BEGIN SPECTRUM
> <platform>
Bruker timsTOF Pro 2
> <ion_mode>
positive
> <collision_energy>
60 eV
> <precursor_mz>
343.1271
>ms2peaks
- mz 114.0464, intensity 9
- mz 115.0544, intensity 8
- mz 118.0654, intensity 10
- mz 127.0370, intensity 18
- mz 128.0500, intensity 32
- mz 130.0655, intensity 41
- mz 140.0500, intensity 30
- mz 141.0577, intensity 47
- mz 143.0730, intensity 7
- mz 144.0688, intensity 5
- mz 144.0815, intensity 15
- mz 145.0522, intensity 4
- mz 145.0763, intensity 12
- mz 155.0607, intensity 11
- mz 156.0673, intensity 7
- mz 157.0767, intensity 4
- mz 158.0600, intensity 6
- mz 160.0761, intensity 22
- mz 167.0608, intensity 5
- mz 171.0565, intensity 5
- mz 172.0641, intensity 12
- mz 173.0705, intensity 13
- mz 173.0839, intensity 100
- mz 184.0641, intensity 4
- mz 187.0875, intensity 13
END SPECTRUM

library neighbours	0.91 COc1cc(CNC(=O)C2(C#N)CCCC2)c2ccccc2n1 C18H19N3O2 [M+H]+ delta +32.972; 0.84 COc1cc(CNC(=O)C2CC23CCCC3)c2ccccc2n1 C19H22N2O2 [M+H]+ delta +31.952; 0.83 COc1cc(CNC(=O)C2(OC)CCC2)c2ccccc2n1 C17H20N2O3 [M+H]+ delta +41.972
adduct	[M+H]+
neutral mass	342.1191
candidate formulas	C16H17F3N2O3 (+2.0 ppm), C10H18F3N6O2P (+5.1 ppm), C14H14F4N6 (-5.2 ppm), C11H24ClN4O4P (-7.4 ppm); 78 CHNOPSFCl formulas within 10 ppm
formula	C16H17F3N2O3
precursor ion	C16H18F3N2O3+
name	N-[(2-methoxyquinolin-4-yl)methyl]-2-(2,2,2-trifluoroethoxy)propanamide
smiles	COc1cc(CNC(=O)C(C)OCC(F)(F)F)c2ccccc2n1
